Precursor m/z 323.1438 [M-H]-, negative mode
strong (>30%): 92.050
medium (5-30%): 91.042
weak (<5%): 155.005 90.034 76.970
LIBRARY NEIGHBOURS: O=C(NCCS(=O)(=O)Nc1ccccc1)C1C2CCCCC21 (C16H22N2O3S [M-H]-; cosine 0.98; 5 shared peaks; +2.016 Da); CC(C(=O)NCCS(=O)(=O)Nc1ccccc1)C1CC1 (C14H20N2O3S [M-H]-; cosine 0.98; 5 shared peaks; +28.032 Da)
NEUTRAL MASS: 324.1508
CANDIDATE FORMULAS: C16H24N2O3S (+1.0 ppm), C13H25FN2O4S (-2.6 ppm), C13H22F2N2O5 (+4.3 ppm), C21H21FO2 (-4.6 ppm), C14H21FN6S (-6.7 ppm); 39 CHNOPSFCl formulas within 10 ppm
FORMULA: C16H24N2O3S
FRAGMENTS: 92.050 C6H6N-
SMILES: CC1CCCC(C(=O)NCCS(=O)(=O)Nc2ccccc2)C1
INSTRUMENT: Bruker timsTOF Pro 2
COLLISION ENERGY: 60 eV
CCS: 177.7
